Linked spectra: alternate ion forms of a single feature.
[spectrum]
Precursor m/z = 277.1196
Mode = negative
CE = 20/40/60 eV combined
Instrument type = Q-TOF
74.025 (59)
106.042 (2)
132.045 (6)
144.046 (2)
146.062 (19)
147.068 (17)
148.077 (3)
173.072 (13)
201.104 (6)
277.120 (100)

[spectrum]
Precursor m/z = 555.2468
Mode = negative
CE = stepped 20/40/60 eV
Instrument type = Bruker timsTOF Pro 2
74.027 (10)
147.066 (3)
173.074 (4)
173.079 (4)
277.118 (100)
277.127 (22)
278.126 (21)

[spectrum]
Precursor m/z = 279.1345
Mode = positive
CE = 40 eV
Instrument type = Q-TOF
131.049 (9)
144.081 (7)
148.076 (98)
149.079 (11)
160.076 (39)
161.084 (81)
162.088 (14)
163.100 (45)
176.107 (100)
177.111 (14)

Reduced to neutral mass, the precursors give 278.1269 from 277.1196 as [M-H]-; 278.1270 from 555.2468 as [2M-H]-; 278.1272 from 279.1345 as [M+H]+.
formula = C14H18N2O4
fragments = from the [M+H]+ precursor, 176.107 C11H14NO+, 163.100 C10H13NO+, 161.084 C10H11NO+, 160.076 C10H10NO+, 148.076 C9H10NO+
smiles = COc1cccc2c1N(CC(=O)NCC(=O)O)CCC2
name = 2-[2-(8-methoxy-1,2,3,4-tetrahydroquinolin-1-yl)acetamido]acetic acid
